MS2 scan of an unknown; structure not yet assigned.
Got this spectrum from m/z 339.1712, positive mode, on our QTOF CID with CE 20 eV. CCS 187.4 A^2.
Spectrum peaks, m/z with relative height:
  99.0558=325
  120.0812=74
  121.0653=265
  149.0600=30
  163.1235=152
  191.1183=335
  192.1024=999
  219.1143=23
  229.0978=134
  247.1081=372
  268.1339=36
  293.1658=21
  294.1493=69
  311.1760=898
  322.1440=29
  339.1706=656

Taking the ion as [M+H]+, the neutral mass is 339.1712 - 1.0073 = 338.1639 Da.
Mass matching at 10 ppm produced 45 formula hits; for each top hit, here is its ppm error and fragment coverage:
C13H22N8OS +0.6 ppm, 99%
C20H22N2O3 +2.6 ppm, 99%
C10H20F2N8O3 +3.8 ppm, 99%
C15H23ClN6O +5.1 ppm, 99%
Equal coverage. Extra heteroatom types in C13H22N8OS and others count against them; C20H22N2O3 stands (+2.6 ppm, RDBE 11).
Annotated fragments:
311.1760 C19H23N2O2+, loss of carbon monoxide (CO)
247.1081 C13H15N2O3+, loss of C7H8
192.1024 C11H14NO2+, loss of C9H9NO
191.1183 C11H15N2O+, loss of C9H8O2
99.0558 C4H7N2O+, loss of C16H16O2
Likely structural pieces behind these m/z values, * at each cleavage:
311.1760 *NCCN(C(=O)Cc1ccc(C)c(O)c1)C(*)c1cccc(C)c1
247.1081 *C1C(=O)NCCN1C(=O)Cc1ccc(C)c(O)c1
192.1024 *CCN(*)C(=O)Cc1ccc(C)c(O)c1
191.1183 *N1CCNC(=O)C1c1cccc(C)c1
Formula C20H22N2O3 - structure c1(CC(=O)N2CCNC(=O)C2c2cccc(C)c2)ccc(C)c(O)c1.
